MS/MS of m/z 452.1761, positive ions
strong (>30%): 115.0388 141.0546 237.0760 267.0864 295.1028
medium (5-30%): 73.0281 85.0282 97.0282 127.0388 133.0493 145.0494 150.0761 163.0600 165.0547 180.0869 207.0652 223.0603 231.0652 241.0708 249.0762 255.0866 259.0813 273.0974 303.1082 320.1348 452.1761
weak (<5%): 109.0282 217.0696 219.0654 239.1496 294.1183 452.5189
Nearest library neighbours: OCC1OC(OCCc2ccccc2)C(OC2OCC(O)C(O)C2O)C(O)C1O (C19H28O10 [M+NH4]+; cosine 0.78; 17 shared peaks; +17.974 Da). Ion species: [M+NH4]+. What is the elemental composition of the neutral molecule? C18H26O12. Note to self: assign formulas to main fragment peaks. 295.1028 C11H19O9+, 267.0864 C13H15O6+, 237.0760 C12H13O5+, 141.0546 C7H9O3+, 115.0388 C5H7O3+. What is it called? 2-(4-Hydroxy-3-methoxyphenoxy)-6-[(3,4,5-trihydroxyoxan-2-yl)oxymethyl]oxane-3,4,5-triol. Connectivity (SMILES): COc1cc(OC2OC(COC3OCC(O)C(O)C3O)C(O)C(O)C2O)ccc1O. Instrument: Orbitrap ID-X. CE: NCE 15%.
